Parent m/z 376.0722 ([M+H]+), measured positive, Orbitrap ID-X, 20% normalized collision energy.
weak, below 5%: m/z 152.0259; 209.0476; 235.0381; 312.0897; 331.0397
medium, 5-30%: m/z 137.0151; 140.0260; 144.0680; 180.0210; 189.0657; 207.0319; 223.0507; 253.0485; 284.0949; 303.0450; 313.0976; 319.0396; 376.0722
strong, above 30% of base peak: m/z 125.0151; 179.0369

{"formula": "C17H15Cl2N5O", "fragments": "152.0259 C8H7ClN+; 140.0260 C7H7ClN+; 125.0151 C7H6Cl+", "diagnostic_ions": "125.0151 = chlorobenzyl", "rdbe": "12", "smiles": "Cc1ccc(NC(=O)c2nnn(Cc3ccccc3Cl)c2N)c(Cl)c1"}
